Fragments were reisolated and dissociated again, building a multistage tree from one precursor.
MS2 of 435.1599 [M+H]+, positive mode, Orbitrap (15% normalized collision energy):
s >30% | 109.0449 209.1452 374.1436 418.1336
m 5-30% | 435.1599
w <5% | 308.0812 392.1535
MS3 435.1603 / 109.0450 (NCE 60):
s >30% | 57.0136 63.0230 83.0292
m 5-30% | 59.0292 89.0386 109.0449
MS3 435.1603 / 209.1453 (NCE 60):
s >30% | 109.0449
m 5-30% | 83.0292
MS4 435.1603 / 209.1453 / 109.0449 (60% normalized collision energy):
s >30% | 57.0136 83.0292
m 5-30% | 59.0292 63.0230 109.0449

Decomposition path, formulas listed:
C21H25ClFN4O3+, minus C14H19ClN4O3 gives C7H6F+
C21H25ClFN4O3+, minus C9H7ClN2O3 gives C12H18FN2+, minus C5H12N2 gives C7H6F+
1. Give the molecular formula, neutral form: C21H24ClFN4O3
2. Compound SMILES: CC1CN(Cc2ccc(F)cc2)CCN1C(=O)COc1ccc(Cl)cc1NC(N)=O
